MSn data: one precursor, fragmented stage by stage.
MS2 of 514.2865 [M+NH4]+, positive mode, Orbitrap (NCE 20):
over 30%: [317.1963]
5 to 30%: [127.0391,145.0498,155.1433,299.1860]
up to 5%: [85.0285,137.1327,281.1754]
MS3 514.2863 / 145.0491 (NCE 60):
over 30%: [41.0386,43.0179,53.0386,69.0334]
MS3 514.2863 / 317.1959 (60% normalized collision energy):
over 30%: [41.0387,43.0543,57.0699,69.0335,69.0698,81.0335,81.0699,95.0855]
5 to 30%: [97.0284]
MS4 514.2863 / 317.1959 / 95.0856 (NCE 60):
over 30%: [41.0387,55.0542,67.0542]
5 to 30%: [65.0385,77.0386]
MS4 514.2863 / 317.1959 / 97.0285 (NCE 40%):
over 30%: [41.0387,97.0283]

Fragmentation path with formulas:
C22H44NO12+, minus C16H35NO8 gives C6H9O4+
C22H44NO12+, minus C6H15NO6 gives C16H29O6+, minus C9H18O6 gives C7H11+
C22H44NO12+, minus C6H15NO6 gives C16H29O6+, minus C11H24O4 gives C5H5O2+
MolecularFormula:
C22H40O12
What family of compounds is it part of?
Lipids and lipid-like molecules / Saccharolipids
SMILES:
CC(C)CCCCCCC(=O)OCC1OC(OC2OC(CO)C(O)C(O)C2O)C(O)C(O)C1O
